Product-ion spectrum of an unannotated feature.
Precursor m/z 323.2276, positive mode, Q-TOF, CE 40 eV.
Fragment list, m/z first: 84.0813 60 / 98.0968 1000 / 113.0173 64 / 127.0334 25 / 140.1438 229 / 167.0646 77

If [M+H]+ is correct, the neutral compound is 323.2276 - 1.0073 = 322.2203 Da.
Only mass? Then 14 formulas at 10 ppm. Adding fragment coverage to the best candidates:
C17H30N4S +3.7 ppm, 100%
C16H32ClFN2O +5.0 ppm, 100%
C15H32FN2O2P +5.5 ppm, 100%
Result: C17H30N4S (+3.7 ppm, RDBE 5). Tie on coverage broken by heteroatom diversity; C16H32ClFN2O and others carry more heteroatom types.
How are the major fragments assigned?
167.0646 C8H11N2S+, loss of C9H20N2
140.1438 C9H18N+, loss of C8H13N3S
113.0173 C4H5N2S+, loss of C13H26N2
98.0968 C6H12N+, loss of C11H19N3S
84.0813 C5H10N+, loss of C12H21N3S; tetrahydropyridinium (piperidine type)
Structural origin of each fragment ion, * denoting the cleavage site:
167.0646 *C1CCN(c2nccs2)CC1
140.1438 *C(C)CC1CCCCN1C
98.0968 *C1CCCCN1C
Annotation: C1(CC(C)NC2CCN(c3nccs3)CC2)CCCCN1C, C17H30N4S
